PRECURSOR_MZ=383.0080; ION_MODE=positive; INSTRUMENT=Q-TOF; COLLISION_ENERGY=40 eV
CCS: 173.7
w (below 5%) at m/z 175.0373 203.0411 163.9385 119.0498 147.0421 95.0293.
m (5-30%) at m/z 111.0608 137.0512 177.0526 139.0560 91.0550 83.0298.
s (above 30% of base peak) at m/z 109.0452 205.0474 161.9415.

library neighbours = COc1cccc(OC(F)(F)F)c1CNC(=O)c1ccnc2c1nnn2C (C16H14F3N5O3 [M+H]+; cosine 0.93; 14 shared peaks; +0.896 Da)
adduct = [M+H]+
neutral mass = 382.0002
formula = C13H10ClF3N2O4S
smiles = COc1cccc(OC(F)(F)F)c1CNC(=O)c1snc(O)c1Cl
name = 4-chloro-3-hydroxy-N-{[2-methoxy-6-(trifluoromethoxy)phenyl]methyl}-1,2-thiazole-5-carboxamide
